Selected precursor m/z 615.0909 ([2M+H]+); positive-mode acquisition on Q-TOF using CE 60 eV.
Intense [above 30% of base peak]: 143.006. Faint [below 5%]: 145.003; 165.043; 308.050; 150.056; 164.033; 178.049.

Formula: C15H11ClFNO3
Fragments: 143.006 C7H5ClF+
Groups: lactam; benzene ring; aryl fluoride; aryl chloride
Smiles: O=C1COc2cccc(OCc3cccc(F)c3Cl)c2N1
